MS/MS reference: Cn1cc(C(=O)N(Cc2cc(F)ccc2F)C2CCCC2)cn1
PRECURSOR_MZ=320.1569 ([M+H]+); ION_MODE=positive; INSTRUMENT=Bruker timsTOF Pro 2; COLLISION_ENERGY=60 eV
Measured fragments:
# Major, above 30% of base peak
127.0363 [C7H5F2+]
# Moderate, 5-30%
101.0204,107.0301,109.0404 [C5H5N2O+]
